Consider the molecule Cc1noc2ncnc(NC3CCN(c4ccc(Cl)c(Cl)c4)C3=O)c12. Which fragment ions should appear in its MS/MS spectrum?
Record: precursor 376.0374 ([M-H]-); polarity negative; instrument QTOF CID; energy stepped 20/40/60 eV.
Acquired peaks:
Ion m/z, I, label
135.020, 108, 
149.047, 56, C6H5N4O-
159.031, 66, C7H3N4O-
159.973, 141, C6H4Cl2N-
160.015, 32, C7H2N3O2-
161.048, 25, 
174.054, 26, 
175.062, 323, C8H7N4O-
187.026, 211, C8H3N4O2-
187.063, 163, C9H7N4O-
189.077, 34, C9H9N4O-
201.042, 35, C9H5N4O2-
203.057, 150, C9H7N4O2-
215.058, 26, C10H7N4O2-
216.065, 105, 
308.000, 76, 
361.014, 348, C15H9Cl2N5O2-
376.037, 1000, C16H12Cl2N5O2-
Collision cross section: 187.9
